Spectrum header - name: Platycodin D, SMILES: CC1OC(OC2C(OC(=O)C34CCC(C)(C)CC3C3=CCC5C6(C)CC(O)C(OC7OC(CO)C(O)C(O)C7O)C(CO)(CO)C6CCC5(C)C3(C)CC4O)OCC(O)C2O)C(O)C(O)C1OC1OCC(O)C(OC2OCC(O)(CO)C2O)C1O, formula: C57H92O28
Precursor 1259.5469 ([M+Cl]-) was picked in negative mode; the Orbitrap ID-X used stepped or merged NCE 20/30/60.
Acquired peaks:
major, 30-100% at m/z 131.0345, 469.1546.
moderate, 5-30% at m/z 541.1765, 681.3815.
